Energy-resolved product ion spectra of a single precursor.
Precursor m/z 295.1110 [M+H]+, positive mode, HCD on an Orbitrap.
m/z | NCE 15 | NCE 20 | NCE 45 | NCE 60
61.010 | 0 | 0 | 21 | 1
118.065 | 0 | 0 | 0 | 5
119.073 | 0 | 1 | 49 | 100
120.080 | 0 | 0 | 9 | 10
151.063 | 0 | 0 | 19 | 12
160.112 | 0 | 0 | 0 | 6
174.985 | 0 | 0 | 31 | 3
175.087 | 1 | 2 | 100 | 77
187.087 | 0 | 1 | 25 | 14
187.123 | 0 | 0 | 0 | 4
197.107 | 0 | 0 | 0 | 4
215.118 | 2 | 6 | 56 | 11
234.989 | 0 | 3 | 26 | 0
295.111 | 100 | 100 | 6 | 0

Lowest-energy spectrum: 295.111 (C14H19N2O3S+) on top. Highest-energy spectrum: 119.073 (C8H9N+) on top.
1. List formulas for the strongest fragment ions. 215.118 C13H15N2O+; 187.087 C11H11N2O+; 175.087 C10H11N2O+; 120.080 C8H10N+; 119.073 C8H9N+; 61.010 C2H5S+
2. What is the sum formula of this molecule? C14H18N2O3S
3. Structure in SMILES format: CS(=O)(=O)C1CCN(C(=O)c2ccnc(C3CC3)c2)C1
